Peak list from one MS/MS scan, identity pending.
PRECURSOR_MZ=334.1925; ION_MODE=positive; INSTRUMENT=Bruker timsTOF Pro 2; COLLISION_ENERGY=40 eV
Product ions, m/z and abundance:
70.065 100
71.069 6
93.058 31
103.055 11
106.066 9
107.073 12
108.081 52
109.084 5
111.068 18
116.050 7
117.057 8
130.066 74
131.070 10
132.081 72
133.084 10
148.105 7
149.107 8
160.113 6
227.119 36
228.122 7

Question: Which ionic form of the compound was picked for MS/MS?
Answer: [M+H]+
Question: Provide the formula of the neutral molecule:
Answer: C21H23N3O
Question: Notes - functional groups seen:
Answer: amide, aniline nitrogen, nitrile, benzene ring, pyrrolidine
Question: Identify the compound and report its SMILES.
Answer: O=C(CCc1ccc(C#N)cc1)N1CCC(N(C)c2ccccc2)C1
